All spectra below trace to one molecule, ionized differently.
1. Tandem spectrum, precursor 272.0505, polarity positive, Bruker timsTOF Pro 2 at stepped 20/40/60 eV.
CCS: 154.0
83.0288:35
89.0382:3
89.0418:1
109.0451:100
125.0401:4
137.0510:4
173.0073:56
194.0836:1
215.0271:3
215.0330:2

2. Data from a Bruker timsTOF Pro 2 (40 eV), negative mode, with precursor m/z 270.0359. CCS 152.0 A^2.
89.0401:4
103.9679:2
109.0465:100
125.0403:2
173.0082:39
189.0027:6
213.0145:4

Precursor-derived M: 271.0432 from 272.0505 as [M+H]+; 271.0432 from 270.0359 as [M-H]-.
FORMULA: C10H10FN3O3S
FRAGMENTS: from the [M+H]+ precursor, 173.0073 C7H6FO2S+; 109.0451 C7H6F+; 89.0382 C7H5+
SMILES: Cc1cc(F)ccc1S(=O)(=O)Nc1nonc1C
